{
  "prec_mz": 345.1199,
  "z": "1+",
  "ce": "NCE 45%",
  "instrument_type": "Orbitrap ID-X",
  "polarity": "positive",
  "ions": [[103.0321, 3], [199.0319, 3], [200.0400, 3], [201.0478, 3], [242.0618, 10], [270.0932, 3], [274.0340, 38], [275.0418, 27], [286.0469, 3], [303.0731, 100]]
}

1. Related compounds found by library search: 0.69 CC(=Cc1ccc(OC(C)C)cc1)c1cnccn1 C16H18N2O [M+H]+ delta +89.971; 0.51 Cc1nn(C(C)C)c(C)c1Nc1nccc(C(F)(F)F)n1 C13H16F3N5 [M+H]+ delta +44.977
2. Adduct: [M+H]+
3. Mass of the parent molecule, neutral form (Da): 344.1129
4. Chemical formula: C17H20N4S2
5. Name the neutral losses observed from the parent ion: C3H6 (propene) to 303.0731
6. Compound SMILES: CCn1c(SC(C)C)nnc1-c1cc(-c2ccccc2)sc1N
